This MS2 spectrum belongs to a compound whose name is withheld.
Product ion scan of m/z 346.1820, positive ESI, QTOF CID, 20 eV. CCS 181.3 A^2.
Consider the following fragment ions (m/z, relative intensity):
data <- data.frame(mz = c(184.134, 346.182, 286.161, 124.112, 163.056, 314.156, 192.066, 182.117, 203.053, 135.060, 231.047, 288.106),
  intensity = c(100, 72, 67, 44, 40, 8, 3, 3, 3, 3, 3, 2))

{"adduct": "[M+H]+", "neutral_mass": "345.1740", "precursor_ion": "C20H25FNO3+", "fragments": "286.161 C18H21FNO+, 184.134 C10H18NO2+, 124.112 C8H14N+", "formula": "C20H24FNO3", "rdbe": "9", "groups": "ester; amide; methoxy; benzene ring; pyrrolidine; aryl fluoride", "smiles": "COC(=O)C1CC2CCCCC2N1C(=O)C1CC1c1ccc(F)cc1"}
